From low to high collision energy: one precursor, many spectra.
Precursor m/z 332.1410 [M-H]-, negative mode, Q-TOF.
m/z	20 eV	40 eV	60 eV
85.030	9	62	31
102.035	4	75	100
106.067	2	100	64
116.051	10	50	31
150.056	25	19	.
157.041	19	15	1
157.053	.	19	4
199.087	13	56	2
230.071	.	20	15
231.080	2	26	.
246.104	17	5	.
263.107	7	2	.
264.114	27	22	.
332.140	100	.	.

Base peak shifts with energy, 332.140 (C20H18N3O2-) first, then 102.035 (C7H4N-) at the top of the ramp.
1. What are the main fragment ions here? 264.114 C16H14N3O-; 246.104 C16H12N3-; 230.071 C15H8N3-; 199.087 C12H11N2O-; 157.053 C10H7NO-; 157.041 C9H5N2O-; 116.051 C8H6N-; 106.067 C7H8N-
2. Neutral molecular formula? C20H19N3O2
3. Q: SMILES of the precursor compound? CN(C(=O)C1CC1)c1ccccc1C(=O)NCc1ccc(C#N)cc1
